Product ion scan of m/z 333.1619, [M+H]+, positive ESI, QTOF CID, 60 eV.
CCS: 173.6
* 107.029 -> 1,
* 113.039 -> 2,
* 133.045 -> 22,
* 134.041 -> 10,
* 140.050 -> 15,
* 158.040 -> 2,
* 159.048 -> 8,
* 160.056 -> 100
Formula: C18H21FN2O3
Smiles: COC(=O)CN(Cc1cc(F)cc2cccnc12)C1CCOCC1
